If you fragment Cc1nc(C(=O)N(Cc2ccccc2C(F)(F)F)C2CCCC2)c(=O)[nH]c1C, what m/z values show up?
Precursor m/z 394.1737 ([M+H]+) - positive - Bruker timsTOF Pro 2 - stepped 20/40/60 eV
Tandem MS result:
{"ions": [[95.0610, 47], [109.0457, 91], [123.0561, 446], [137.0412, 68], [150.0674, 102], [151.0515, 287, "C7H7N2O2+"], [159.0426, 623, "C8H6F3+"], [176.0693, 52, "C8H9F3N+"], [244.1314, 76, "C13H17F3N+"], [309.0867, 37], [326.1122, 999, "C15H15F3N3O2+"], [394.1740, 610, "C20H23F3N3O2+"]]}
CCS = 186.0
